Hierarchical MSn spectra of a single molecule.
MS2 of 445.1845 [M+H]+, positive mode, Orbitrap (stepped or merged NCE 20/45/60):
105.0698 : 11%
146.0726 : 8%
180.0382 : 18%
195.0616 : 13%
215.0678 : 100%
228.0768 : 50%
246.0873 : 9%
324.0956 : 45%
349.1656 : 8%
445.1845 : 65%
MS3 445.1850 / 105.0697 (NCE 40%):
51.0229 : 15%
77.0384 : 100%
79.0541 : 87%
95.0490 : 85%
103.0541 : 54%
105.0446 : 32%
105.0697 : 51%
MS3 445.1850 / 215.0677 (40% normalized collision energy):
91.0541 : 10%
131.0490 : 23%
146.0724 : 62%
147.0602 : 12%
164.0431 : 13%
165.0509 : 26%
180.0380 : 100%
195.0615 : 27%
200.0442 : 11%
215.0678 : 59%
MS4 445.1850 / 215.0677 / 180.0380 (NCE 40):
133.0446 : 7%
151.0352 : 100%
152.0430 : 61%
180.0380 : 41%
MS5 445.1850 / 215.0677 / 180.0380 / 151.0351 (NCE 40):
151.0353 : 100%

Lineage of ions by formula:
C23H24F3N4O2+, minus C15H15F3N4O2 gives C8H9+
C23H24F3N4O2+, minus C12H14N4O gives C11H10F3O+, minus CH4F gives C10H6F2O+, minus CHO gives C9H5F2+
Question: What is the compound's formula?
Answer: C23H23F3N4O2
Question: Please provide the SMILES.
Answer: COc1ccc(C2CC(C(F)(F)F)n3ncc(C(=O)NCCc4ccccc4)c3N2)cc1
